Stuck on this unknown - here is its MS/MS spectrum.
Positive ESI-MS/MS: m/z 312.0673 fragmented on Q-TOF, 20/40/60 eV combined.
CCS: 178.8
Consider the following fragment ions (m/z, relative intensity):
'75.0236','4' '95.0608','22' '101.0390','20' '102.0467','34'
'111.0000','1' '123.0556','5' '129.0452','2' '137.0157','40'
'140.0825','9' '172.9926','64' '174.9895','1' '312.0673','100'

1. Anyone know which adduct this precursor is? [M+H]+
2. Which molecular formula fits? C14H15Cl2N3O
3. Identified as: N-[(1S)-1-(2,4-dichlorophenyl)ethyl]-2-(1-methyl-1H-pyrazol-4-yl)acetamide
4. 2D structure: CC(NC(=O)Cc1cnn(C)c1)c1ccc(Cl)cc1Cl
